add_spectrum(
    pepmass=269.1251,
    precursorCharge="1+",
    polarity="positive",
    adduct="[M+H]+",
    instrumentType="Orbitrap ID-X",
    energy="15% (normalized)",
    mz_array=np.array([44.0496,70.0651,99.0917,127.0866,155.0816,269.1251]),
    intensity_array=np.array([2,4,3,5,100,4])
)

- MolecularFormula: C11H16N4O4
- Annotation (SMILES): CC(CN1CC(=O)NC(=O)C1)N1CC(=O)NC(=O)C1
- Name: Dexrazoxane
